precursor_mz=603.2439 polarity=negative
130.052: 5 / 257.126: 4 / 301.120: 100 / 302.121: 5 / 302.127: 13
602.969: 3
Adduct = [2M-H]-
Neutral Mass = 302.1267
Formula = C16H18N2O4
Fragments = 301.120 C16H17N2O4-; 130.052 C5H8NO3-
Groups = carboxylic acid; amide; benzene ring; indole; morpholine
Smiles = O=C(O)C1COCCN1C(=O)CCc1ccc2[nH]ccc2c1
Instrument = Bruker timsTOF Pro 2
Collision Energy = 20 eV
Ccs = 229.0
